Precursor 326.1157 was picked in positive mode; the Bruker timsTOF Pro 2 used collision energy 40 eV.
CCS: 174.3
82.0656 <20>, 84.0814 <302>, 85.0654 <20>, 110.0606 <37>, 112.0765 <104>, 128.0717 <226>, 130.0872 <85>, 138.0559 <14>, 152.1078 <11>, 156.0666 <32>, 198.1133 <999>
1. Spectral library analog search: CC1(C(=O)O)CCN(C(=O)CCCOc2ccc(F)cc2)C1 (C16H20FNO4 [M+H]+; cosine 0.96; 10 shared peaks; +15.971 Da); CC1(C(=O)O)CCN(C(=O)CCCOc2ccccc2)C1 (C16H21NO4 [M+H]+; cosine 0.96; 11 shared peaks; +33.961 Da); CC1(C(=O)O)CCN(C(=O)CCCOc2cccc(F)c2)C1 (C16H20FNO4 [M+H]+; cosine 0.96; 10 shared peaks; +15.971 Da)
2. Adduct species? [M+H]+
3. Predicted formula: C16H20ClNO4
4. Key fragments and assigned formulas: 198.1133 C10H16NO3+; 128.0717 C6H10NO2+; 84.0814 C5H10N+
5. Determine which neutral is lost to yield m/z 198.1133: C6H5ClO
6. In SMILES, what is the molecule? CC1(C(=O)O)CCN(C(=O)CCCOc2ccccc2Cl)C1
